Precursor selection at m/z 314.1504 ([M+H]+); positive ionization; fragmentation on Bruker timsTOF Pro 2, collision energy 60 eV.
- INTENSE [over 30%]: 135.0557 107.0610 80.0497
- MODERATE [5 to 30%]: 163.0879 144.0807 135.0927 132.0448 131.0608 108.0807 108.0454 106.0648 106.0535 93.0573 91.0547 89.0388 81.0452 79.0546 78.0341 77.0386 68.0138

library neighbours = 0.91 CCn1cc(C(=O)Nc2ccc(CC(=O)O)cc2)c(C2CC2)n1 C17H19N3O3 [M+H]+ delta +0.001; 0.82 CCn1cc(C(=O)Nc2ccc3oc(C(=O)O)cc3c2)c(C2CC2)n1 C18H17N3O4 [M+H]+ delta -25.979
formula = C17H19N3O3
diagnostic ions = 91.0547 = benzyl/tropylium, 77.0386 = phenyl
groups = carboxylic acid, amide, benzene ring, pyrazole
smiles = CCn1cc(C(=O)Nc2cccc(CC(=O)O)c2)c(C2CC2)n1
